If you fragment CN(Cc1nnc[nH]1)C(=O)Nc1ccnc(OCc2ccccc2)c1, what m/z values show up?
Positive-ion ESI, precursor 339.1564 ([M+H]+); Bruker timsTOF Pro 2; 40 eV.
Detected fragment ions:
70.041, 3 <C2H4N3+>
82.040, 4 <C3H4N3+>
91.055, 100 <C7H7+>
113.083, 9 <C4H9N4+>
121.041, 3 <C6H5N2O+>
123.056, 7 <C6H7N2O+>
137.036, 3 <C6H5N2O2+>
149.035, 46 <C7H5N2O2+>
201.103, 3 <C12H13N2O+>
227.082, 13 <C13H11N2O2+>
Ion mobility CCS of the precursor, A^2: 183.4
